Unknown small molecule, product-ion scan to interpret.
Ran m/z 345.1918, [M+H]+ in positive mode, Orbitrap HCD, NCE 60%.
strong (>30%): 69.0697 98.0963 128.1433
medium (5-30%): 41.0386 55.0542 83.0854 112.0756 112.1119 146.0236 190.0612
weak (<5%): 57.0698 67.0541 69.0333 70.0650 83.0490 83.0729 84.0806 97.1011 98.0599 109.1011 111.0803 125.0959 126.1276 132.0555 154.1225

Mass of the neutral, [M+H]+ basis: 345.1918 - 1.0073 = 344.1845 Da
There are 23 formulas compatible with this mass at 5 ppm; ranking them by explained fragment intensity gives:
C18H24N4O3 -0.9 ppm, 100%
C9H26FN8O3P -1.2 ppm, 96%
C13H25ClN8O +1.6 ppm, 96%
C12H25N8O2P +2.1 ppm, 93%
C13H24F4N4O2 +2.9 ppm, 93%
Top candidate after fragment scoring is C18H24N4O3 at -0.9 ppm with RDBE 9.
Peak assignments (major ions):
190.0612 C9H8N3O2+, loss of C9H17NO
146.0236 C8H4NO2+, loss of C10H21N3O
128.1433 C8H18N+, loss of C10H7N3O3
112.1119 C7H14N+, loss of C11H11N3O3
112.0756 C6H10NO+, loss of C12H15N3O2
98.0963 C6H12N+, loss of C12H13N3O3
83.0854 C6H11+, loss of C12H14N4O3
69.0697 C5H9+, loss of C13H16N4O3
55.0542 C4H7+, loss of C14H18N4O3
Output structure c1cc(NC(=O)N2CCC(C)C(C)(C)C2)ccc1C1=NNC(=O)CO1, formula C18H24N4O3.
Note: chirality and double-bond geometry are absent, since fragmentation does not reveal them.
